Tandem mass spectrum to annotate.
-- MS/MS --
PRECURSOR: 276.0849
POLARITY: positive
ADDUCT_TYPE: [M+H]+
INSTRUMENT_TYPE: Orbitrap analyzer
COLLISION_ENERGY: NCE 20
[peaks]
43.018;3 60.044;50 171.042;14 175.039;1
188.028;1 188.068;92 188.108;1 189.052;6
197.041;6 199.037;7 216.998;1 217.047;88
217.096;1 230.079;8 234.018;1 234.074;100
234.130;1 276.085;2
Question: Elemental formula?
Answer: C12H12F3NO3
Question: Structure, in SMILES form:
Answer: CC(=O)NC(C)(C(=O)O)c1cccc(C(F)(F)F)c1
